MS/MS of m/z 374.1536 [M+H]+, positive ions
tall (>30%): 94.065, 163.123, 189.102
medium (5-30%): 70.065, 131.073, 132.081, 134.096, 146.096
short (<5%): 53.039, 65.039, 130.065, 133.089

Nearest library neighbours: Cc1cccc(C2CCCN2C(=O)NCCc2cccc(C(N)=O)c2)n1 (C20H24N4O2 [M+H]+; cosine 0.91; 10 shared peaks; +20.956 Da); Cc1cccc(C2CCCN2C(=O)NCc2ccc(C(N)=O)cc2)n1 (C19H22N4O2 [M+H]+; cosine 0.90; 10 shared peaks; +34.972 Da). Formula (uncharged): C19H23N3O3S. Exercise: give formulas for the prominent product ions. 189.102 C11H13N2O+; 163.123 C10H15N2+; 94.065 C6H8N+. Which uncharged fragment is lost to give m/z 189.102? C8H11NO2S. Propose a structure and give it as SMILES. C(NC(=O)N1CCCC1c1cccc(C)n1)c1ccc(S(C)(=O)=O)cc1. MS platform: Orbitrap ID-X, MSn scans merged into one pseudo-MS2. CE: stepped or merged NCE 20/30/40/60.
